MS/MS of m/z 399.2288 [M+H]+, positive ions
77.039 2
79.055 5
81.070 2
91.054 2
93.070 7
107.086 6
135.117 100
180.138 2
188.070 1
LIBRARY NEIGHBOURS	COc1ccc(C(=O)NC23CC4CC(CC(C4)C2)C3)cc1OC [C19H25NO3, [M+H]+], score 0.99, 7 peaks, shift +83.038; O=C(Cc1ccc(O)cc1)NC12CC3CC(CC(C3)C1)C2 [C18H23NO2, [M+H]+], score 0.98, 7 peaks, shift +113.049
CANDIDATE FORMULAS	C18H33F3N2O2S (+0.1 ppm), C16H36ClN4O3P (+0.4 ppm), C23H30N2O4 (+2.4 ppm), C12H30N8O7 (-5.6 ppm), C26H32ClF (+9.7 ppm); 66 CHNOPSFCl formulas within 10 ppm
FORMULA	C23H30N2O4
SMILES	COC(=O)c1ccc(C)c(NC(=O)CCNC(=O)C23CC4CC(CC(C4)C2)C3)c1
INSTRUMENT	Bruker timsTOF Pro 2
COLLISION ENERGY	60 eV
CCS	208.0
